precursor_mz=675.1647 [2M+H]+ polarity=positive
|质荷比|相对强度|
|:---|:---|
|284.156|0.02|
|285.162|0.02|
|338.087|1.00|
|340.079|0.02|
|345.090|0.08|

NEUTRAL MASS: 337.0784
FORMULA: C16H16FNO4S
PRECURSOR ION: C32H33F2N2O8S2+
INSTRUMENT: Bruker timsTOF Pro 2
COLLISION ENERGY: 20 eV
CCS: 233.7
